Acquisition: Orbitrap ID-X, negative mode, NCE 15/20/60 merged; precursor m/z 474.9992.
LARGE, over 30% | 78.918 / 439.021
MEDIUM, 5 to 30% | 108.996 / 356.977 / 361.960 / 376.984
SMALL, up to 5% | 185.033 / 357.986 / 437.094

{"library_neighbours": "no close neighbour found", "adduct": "[M+Cl]-", "neutral_mass": "440.0296", "formula": "C17H15BrF2N4O3", "class": "Benzene and substituted derivatives / Benzoic acids and derivatives", "name": "Binimetinib", "smiles": "Cn1cnc2c(F)c(Nc3ccc(Br)cc3F)c(C(=O)NOCCO)cc21"}
